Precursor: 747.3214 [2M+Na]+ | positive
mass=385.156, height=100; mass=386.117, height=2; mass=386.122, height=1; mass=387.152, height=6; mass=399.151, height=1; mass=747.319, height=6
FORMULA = C19H26N2O3S
INSTRUMENT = Bruker timsTOF Pro 2
COLLISION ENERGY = 20 eV
CCS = 269.1
